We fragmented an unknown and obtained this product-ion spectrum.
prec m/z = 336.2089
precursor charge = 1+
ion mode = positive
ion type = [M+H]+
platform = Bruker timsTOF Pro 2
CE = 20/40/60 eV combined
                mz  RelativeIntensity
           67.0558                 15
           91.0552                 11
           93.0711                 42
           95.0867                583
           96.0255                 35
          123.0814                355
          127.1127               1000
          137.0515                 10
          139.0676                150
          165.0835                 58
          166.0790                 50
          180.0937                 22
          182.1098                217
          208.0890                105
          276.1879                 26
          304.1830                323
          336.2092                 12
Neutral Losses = CH4O (methanol) to 304.1830
Formula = C18H26FN3O2
Rdbe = 7
Groups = amide; methoxy; pyridine; piperazine; aryl fluoride
Smiles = COC1(C(=O)N2CCN(c3cccc(F)n3)CC2)CCCCCC1
